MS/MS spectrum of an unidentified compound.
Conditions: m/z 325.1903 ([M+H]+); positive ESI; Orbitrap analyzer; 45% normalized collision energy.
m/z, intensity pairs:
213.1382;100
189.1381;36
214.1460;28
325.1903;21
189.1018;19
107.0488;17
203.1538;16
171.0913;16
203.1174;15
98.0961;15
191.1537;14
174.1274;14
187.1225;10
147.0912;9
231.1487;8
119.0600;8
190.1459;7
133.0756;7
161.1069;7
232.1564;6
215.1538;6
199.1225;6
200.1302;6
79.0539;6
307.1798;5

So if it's [M+H]+, the molecule itself is 325.1903 - 1.0073 = 324.1830 Da.
Formula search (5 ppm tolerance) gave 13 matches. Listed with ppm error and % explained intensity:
C10H22F2N8O2 -1.1 ppm, 88%
C20H24N2O2 -2.3 ppm, 100%
C13H21FN8O +2.4 ppm, 99%
C11H26FN6O2P -2.7 ppm, 83%
Equal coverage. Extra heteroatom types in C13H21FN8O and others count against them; C20H24N2O2 stands (-2.3 ppm, RDBE 10).
Main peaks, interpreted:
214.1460 C14H18N2+, loss of C6H7O2
213.1382 C14H17N2+, loss of C6H8O2
203.1538 C13H19N2+, loss of C7H6O2
203.1174 C12H15N2O+, loss of C8H10O
189.1381 C12H17N2+, loss of C8H8O2
189.1018 C11H13N2O+, loss of C9H12O
171.0913 C11H11N2+, loss of C9H14O2
107.0488 C7H7O+, loss of C13H18N2O
98.0961 C6H12N+, loss of C14H13NO2
Candidate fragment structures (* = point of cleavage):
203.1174 *C(=O)Nc1ccccc1N1CCC(*)CC1
189.1381 *Nc1ccccc1N1CCC(C)CC1
171.0913 *Nc1ccccc1N1CCC(*)CC1
107.0488 *COc1ccccc1
Conclusion: N-[2-(4-methylpiperidin-1-yl)phenyl]-2-phenoxyacetamide, C20H24N2O2, O(CC(=O)Nc1ccccc1N1CCC(C)CC1)c1ccccc1.
